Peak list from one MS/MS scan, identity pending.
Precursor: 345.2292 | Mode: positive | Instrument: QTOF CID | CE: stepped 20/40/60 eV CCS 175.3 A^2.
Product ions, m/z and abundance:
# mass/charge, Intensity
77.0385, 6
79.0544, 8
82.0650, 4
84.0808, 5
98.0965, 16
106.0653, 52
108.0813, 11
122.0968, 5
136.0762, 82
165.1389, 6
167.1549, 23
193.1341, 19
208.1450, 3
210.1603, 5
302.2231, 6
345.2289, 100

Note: [M+H]+ assumed; M = 345.2292 - 1.0073 = 344.2219 Da.
Elemental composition C19H28N4O2 (+2.0 ppm, RDBE 8), picked from 24 formulas within 10 ppm.
Can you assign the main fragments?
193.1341 C11H17N2O+, loss of C8H12N2O
167.1549 C10H19N2+, loss of C9H10N2O2
165.1389 C10H17N2+, loss of C9H12N2O2
136.0762 C8H10NO+, loss of C11H19N3O
108.0813 C7H10N+, loss of C12H19N3O2
106.0653 C7H8N+, loss of C12H21N3O2
98.0965 C6H12N+, loss of C13H17N3O2
79.0544 C6H7+, loss of C13H22N4O2
77.0385 C6H5+, loss of C13H24N4O2
The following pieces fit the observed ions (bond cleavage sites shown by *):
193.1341 *C(=O)N1CC2CN3CCCCC3C2C1
167.1549 *N1CC2CN3CCCCC3C2C1
165.1389 *N1CC2CN3CCCCC3C2C1
136.0762 *Cc1ccc(C)nc1OC
Output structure COc1nc(C)ccc1CNC(=O)N1CC2CN3CCCCC3C2C1, formula C19H28N4O2.
